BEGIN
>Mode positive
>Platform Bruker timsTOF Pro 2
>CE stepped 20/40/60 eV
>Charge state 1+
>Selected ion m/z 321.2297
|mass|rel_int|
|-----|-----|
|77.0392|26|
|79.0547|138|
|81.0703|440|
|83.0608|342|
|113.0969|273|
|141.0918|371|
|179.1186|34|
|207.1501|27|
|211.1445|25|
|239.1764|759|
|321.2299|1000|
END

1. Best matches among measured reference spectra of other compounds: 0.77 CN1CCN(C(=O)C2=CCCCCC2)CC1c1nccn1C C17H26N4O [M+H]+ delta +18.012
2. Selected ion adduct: [M+H]+
3. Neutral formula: C17H28N4O2
4. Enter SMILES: COCCC1(C(=O)N2CCN(C)C(c3nccn3C)C2)CCC1
5. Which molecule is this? 4-[1-(2-methoxyethyl)cyclobutanecarbonyl]-1-methyl-2-(1-methyl-1H-imidazol-2-yl)piperazine
